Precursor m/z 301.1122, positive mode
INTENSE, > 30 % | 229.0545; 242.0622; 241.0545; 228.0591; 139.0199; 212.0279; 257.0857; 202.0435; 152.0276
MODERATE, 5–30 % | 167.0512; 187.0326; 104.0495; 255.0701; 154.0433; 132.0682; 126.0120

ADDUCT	[M+H]+
FORMULA	C15H16N4OS
PRECURSOR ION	C15H17N4OS+
SMILES	n1cnc(N(CC)CCO)c2snc(-c3ccccc3)c12
INSTRUMENT	Orbitrap ID-X
COLLISION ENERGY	60% (normalized)
